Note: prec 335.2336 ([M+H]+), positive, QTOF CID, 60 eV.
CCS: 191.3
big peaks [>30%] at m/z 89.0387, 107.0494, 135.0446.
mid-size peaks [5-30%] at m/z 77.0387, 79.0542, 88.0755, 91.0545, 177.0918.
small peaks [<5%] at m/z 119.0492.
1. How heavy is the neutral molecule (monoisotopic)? 334.2256
2. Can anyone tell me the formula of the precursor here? C19H31N2O3+
3. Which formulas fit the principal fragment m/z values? 177.0918 C11H13O2+; 135.0446 C8H7O2+; 107.0494 C7H7O+; 89.0387 C7H5+; 79.0542 C6H7+
4. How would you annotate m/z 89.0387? C7H5+
5. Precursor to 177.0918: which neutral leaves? C8H18N2O
6. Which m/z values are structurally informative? 91.0545 = benzyl/tropylium; 77.0387 = phenyl
7. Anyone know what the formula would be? C19H30N2O3
8. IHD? 6
9. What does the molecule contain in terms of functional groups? amide; tertiary amine; benzene ring; morpholine
10. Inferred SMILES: CC(C)OCc1ccc(C(=O)NCC(C)(C)N2CCOCC2)cc1
